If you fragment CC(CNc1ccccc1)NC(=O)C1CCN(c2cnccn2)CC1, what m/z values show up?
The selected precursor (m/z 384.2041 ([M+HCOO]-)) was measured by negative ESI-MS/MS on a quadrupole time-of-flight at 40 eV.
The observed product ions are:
	92.0505  15 = C6H6N-
	94.0409  100 = C4H4N3-
	98.0606  3 = C5H8NO-
	110.0597  2 = C6H8NO-
	149.1080  5 = C9H13N2-
	162.1031  22 = C9H12N3-
	175.0864  5 = C10H11N2O-
	205.1102  3 = C10H13N4O-
	231.1490  4 = C14H19N2O-
	243.1510  19 = C15H19N2O-
	338.1990  38 = C19H24N5O-
